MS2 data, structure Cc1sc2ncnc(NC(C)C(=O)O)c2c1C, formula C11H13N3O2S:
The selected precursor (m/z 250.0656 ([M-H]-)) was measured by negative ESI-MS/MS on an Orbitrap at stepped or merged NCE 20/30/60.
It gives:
124.0220:0.028 / 163.0201:0.058 [C7H5N3S-] / 163.0332:0.445 [C8H7N2S-] / 165.0492:0.044 [C8H9N2S-] / 172.0764:0.029 / 176.0279:0.039 [C8H6N3S-] / 178.0440:0.201 [C8H8N3S-] / 206.0751:0.594 [C10H12N3S-] / 250.0647:1.000 [C11H12N3O2S-]
